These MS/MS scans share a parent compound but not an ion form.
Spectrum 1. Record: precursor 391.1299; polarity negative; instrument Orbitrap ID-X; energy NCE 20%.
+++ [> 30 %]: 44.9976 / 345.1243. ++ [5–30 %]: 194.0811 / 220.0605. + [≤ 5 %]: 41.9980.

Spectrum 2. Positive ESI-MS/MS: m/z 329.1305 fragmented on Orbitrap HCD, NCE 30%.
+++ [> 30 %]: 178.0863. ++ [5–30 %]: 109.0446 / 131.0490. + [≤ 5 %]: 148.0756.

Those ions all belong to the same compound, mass 346.1317 from 391.1299 as [M+HCOO]-; 346.1338 from 329.1305 as [M+H-H2O]+.
FORMULA	C18H19FN2O4
FRAGMENTS	from the [M+HCOO]- precursor, 345.1243 C18H18FN2O4-; 220.0605 C11H10NO4-; 44.9976 CHO2-
SMILES	c1(C(C)(O)CNC(=O)NCc2ccc(F)cc2)ccc2c(c1)OCO2
